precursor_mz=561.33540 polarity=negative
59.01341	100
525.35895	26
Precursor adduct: [M+Cl]-. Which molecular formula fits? C33H50O5. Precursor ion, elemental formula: C33H50ClO5-. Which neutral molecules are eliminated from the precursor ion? ClH (hydrogen chloride) to 525.35895. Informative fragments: 59.01341 = acetate or sugar cross-ring ion. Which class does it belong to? Prenol lipids / Triterpenoids. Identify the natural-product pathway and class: Terpenoids > Triterpenoids. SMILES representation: C1C(O)C(C(CCC(=C)C(C)C)C(=O)O)C2(C)CC=C3C(=CCC4C3(C)CCC(OC(C)=O)C4(C)C)C12C. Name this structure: dehydropachymic acid. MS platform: Orbitrap ID-X. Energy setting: 60% (normalized).
